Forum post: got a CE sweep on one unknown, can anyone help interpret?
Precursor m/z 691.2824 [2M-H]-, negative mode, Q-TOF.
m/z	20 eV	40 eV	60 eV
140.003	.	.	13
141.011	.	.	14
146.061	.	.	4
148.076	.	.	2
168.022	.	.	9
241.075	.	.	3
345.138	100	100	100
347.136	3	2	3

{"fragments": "345.138 C19H22ClN2O2-, 141.011 C7H6ClO-", "formula": "C19H23ClN2O2", "name": "2-{[(2-chloro-5-hydroxyphenyl)methyl](methyl)amino}-N-methyl-N-(1-phenylethyl)acetamide", "smiles": "CC(c1ccccc1)N(C)C(=O)CN(C)Cc1cc(O)ccc1Cl"}
